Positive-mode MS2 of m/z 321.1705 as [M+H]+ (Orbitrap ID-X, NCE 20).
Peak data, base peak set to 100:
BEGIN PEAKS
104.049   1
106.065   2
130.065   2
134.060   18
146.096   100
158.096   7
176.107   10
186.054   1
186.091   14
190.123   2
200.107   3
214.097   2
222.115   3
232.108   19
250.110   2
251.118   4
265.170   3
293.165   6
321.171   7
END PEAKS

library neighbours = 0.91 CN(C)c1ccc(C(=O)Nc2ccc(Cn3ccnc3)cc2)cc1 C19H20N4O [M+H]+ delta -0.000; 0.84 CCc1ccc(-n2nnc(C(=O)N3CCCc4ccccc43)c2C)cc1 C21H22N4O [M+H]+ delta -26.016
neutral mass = 320.1637
formula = C19H20N4O
precursor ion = C19H21N4O+
smiles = c1cccc(-n2nnc(C(=O)N(C)c3ccccc3)c2CCC)c1
